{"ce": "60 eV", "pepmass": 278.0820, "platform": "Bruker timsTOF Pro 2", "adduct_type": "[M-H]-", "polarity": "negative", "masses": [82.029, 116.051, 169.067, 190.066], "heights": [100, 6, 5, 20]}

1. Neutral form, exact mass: 279.0895
2. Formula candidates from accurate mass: C17H13NO3 (-1.0 ppm), C8H15FN5O3P (-1.4 ppm), C9H17F4NO2S (-8.4 ppm), C9H18ClN5OS (-10.0 ppm); 32 CHNOPSFCl formulas within 10 ppm
3. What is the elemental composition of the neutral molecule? C17H13NO3
4. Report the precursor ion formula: C17H12NO3-
5. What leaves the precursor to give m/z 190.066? C3H4O3
6. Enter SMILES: Cc1onc(-c2ccc(-c3ccccc3)cc2)c1C(=O)O
7. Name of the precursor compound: 3-{[1,1'-biphenyl]-4-yl}-5-methyl-1,2-oxazole-4-carboxylic acid
